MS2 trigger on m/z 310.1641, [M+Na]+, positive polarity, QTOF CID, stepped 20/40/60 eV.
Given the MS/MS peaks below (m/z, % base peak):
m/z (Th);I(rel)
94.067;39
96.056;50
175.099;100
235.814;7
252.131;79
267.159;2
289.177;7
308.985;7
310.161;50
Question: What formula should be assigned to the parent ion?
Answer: C15H21N5NaO+
Question: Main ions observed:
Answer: 175.099 C9H11N4+
Question: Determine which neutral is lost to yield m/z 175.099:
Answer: C6H10NNaO
Question: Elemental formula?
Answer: C15H21N5O
Question: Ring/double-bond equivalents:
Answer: 8
Question: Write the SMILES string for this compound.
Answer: CC(C(N)=O)N1CCCN(c2nc3ccccc3[nH]2)CC1
